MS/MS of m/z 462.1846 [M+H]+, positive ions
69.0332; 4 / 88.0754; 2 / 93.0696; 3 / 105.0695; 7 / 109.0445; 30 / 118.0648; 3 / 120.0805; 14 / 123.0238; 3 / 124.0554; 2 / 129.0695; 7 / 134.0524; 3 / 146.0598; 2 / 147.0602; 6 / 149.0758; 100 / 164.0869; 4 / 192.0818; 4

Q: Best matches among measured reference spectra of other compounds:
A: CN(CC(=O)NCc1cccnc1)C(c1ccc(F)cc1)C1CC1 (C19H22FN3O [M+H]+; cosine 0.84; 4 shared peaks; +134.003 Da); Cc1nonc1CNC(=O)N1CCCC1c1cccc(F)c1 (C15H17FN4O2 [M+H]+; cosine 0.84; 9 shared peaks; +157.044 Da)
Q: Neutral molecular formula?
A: C23H28FN3O4S
Q: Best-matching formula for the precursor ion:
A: C23H29FN3O4S+
Q: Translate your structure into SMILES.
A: O=C(NCc1ccccc1CS(=O)(=O)N1CCOCC1)N1CCCC1c1ccc(F)cc1
Q: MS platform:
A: Orbitrap ID-X
Q: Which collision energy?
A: NCE 60%
